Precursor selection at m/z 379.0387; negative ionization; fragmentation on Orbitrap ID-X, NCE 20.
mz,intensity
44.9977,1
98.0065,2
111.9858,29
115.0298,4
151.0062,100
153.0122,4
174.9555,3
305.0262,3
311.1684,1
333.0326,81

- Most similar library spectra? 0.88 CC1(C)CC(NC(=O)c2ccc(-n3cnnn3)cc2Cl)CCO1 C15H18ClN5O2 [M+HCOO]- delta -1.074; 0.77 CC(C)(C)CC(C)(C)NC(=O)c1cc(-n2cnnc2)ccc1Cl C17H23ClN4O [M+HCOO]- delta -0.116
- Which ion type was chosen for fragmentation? [M+HCOO]-
- Which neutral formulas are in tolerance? C13H11ClN6OS (+0.4 ppm), C8H16FN2O7PS (+1.5 ppm), C11H12F5O4P (+3.5 ppm); 56 CHNOPSFCl formulas within 5 ppm
- Which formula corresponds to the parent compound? C13H11ClN6OS
- functional_groups: amide; benzene ring; thiazole; aryl chloride
- Deduced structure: Cc1ncc(CNC(=O)c2ccc(-n3cnnn3)cc2Cl)s1
